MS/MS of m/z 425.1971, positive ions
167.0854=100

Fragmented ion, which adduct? [M+H]+. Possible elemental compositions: C26H24N4O2 (-0.2 ppm), C14H27F2N8O3P (-3.2 ppm), C12H29N10O3PS (+3.7 ppm), C14H28N6O9 (-4.6 ppm); 71 CHNOPSFCl formulas within 5 ppm. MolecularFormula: C26H24N4O2. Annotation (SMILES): c1ccccc1C(c1ccccc1)N1CCN(C(=O)c2n[nH]c(=O)c3ccccc23)CC1. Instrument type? Orbitrap ID-X. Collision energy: NCE 15%.
